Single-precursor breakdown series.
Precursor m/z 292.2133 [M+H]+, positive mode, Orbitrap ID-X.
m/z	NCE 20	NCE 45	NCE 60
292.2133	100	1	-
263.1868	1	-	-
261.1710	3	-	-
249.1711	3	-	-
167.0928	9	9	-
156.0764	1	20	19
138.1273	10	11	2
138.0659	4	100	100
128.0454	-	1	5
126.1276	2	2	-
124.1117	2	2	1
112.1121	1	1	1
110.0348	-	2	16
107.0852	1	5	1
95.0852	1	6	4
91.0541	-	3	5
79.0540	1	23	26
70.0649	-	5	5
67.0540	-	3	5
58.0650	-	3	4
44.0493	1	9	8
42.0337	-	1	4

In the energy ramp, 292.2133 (C15H26N5O+) starts as the base peak and 138.0659 (C6H8N3O+) ends as it.
Which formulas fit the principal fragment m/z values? 138.1273 C9H16N+, 138.0659 C6H8N3O+, 110.0348 C4H4N3O+, 79.0540 C6H7+. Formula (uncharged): C15H25N5O. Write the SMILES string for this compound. C1CC2(CCCN2C)CCN1C(=O)c1nn(CC)nc1C.
